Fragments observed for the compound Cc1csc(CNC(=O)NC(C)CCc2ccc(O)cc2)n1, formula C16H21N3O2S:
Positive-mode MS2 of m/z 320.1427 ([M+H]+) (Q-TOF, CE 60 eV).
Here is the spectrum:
Major: 112.022
Moderate: 70.996,72.003,107.050
Minor: 85.011,100.022
